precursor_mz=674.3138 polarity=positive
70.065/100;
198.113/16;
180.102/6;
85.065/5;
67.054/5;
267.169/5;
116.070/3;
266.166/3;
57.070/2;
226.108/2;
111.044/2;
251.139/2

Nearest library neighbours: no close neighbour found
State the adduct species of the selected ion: [M+NH4]+
Monoisotopic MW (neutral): 656.2793
Give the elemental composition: C30H44N2O14
Fragment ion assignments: 198.113 C10H16NO3+, 180.102 C10H14NO2+, 85.065 C5H9O+, 70.065 C4H8N+, 67.054 C5H7+
Structure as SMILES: O=C(OCOC(=O)C1CCCN1C(=O)CCCCC(=O)N1CCCC1C(=O)OCOC(=O)OC1CCOCC1)OC1CCOCC1
Assigned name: amyloid P-IN-1
Instrument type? Orbitrap ID-X
Collision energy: 60% (normalized)
